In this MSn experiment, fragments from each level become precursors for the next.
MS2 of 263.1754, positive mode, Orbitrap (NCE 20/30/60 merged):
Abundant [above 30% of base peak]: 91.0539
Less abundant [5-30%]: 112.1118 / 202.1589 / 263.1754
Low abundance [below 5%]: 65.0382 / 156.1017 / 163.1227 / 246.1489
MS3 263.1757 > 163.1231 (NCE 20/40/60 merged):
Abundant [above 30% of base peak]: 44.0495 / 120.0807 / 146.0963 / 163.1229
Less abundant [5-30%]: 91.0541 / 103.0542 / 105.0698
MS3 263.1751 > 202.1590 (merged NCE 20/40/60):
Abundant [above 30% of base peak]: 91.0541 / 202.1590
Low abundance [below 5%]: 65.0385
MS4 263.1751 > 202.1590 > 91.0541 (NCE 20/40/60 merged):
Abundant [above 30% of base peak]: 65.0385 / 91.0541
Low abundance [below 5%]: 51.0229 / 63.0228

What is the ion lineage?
C15H23N2O2+ -(C5H8O2)-> C10H15N2+
C15H23N2O2+ -(CH3NO2)-> C14H20N+ -(C7H13N)-> C7H7+
Q: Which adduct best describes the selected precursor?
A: [M+H]+
Q: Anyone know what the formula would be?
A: C15H22N2O2
Q: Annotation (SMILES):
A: CC1(C)CC(N)CN(C(=O)OCc2ccccc2)C1
